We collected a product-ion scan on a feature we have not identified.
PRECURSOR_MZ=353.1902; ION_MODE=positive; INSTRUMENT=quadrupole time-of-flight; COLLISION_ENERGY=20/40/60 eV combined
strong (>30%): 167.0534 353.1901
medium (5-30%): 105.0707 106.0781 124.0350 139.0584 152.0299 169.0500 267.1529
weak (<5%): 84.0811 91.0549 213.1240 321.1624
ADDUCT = [M+H]+
FRAGMENTS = 167.0534 C9H11OS+, 139.0584 C8H11S+, 124.0350 C7H8S+
DIAGNOSTIC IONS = 84.0811 = tetrahydropyridinium (piperidine type)
FORMULA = C18H28N2O3S
RDBE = 6
SMILES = COCCC(=O)N1CCC(NC(=O)c2ccc(C(C)(C)C)s2)CC1
